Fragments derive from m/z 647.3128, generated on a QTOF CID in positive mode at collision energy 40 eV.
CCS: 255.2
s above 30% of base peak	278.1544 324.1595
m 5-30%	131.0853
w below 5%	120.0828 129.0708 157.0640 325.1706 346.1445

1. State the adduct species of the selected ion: [2M+H]+
2. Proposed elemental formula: C20H21NO3
3. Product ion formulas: 324.1595 C20H22NO3+; 278.1544 C19H20NO+; 131.0853 C10H11+
4. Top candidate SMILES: C(C)(C(=O)O)c1cccc(NC(=O)Cc2ccc3c(c2)CCC3)c1
